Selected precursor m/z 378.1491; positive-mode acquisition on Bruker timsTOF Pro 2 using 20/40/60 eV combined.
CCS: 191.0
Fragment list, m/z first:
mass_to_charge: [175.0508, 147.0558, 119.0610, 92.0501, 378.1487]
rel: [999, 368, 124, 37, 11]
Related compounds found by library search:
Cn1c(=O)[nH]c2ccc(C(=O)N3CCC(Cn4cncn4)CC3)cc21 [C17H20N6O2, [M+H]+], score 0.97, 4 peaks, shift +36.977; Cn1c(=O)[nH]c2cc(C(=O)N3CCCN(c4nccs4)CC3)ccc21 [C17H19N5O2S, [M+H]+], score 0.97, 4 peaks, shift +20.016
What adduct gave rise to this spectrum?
[M+H]+
Exact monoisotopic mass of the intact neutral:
377.1409
Possible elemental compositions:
C11H23N9O2S2 (+0.6 ppm), C18H23N3O4S (+2.4 ppm), C24H18F3N (+7.1 ppm); 97 CHNOPSFCl formulas within 10 ppm
Neutral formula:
C18H23N3O4S
Write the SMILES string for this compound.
Cn1c(=O)[nH]c2ccc(C(=O)N3CCS(=O)(=O)C4(CCCCC4)C3)cc21
Compound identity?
4-(3-methyl-2-oxo-2,3-dihydro-1H-1,3-benzodiazole-5-carbonyl)-1lambda6-thia-4-azaspiro[5.5]undecane-1,1-dione
